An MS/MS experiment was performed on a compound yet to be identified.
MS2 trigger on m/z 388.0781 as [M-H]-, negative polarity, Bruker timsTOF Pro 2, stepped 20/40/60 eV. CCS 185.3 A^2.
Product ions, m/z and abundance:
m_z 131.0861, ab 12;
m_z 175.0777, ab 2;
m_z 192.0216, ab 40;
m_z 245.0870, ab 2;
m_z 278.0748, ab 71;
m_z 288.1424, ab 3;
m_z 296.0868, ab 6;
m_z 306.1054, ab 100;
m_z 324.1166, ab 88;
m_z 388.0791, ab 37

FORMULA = C20H20ClNO3S
SMILES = O=S1(=O)CC(N(C)C(=O)c2ccc(C3CCC3)cc2)c2cc(Cl)ccc21
